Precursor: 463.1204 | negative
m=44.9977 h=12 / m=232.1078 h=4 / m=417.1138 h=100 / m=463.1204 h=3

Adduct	[M+HCOO]-
Formula	C20H20ClFN4O3
Fragments	417.1138 C20H19ClFN4O3-
Rdbe	12
Groups	amide, lactam, aniline nitrogen, benzene ring, aryl fluoride, aryl chloride
Smiles	CNC(=O)CNC(=O)c1cccc(NC2CCN(c3ccc(Cl)c(F)c3)C2=O)c1
Instrument	Orbitrap ID-X
Collision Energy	NCE 15%
